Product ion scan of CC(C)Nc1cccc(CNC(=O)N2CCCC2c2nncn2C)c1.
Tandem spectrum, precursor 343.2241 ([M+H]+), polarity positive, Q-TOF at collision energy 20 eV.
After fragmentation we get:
Peak: 70.066 / 0.07 <C4H8N+>; Peak: 84.056 / 0.44 <C3H6N3+>; Peak: 148.112 / 0.03 <C10H14N+>; Peak: 153.114 / 1.00 <C7H13N4+>; Peak: 179.093 / 0.03 <C8H11N4O+>; Peak: 231.161 / 0.03; Peak: 343.225 / 0.62 <C18H27N6O+>
Ion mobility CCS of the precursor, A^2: 177.1
